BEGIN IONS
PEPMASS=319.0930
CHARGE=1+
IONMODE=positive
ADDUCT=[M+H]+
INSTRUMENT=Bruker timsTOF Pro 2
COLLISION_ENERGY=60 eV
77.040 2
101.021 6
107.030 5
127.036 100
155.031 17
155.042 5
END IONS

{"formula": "C13H16F2N2O3S", "smiles": "NS(=O)(=O)C1CCCN(C(=O)c2ccc(C(F)F)cc2)C1"}
